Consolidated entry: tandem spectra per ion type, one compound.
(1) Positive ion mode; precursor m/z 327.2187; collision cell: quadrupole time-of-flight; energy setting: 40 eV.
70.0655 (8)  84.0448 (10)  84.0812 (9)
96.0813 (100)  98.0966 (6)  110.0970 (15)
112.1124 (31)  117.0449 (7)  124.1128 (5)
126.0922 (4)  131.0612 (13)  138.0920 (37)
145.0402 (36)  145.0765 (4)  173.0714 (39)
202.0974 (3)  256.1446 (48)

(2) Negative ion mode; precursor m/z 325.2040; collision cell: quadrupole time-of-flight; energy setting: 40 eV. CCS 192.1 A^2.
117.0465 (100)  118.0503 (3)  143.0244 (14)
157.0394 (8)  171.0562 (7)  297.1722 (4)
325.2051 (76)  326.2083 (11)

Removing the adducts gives 326.2114 from 327.2187 as [M+H]+, 326.2113 from 325.2040 as [M-H]-.
What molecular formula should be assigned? C19H26N4O. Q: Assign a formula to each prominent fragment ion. from the [M+H]+ precursor, 256.1446 C15H18N3O+, 173.0714 C10H9N2O+, 145.0402 C8H5N2O+, 138.0920 C8H12NO+, 96.0813 C6H10N+. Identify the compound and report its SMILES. N#Cc1cccc(NC(=O)CCN2CCC(N3CCCC3)CC2)c1.
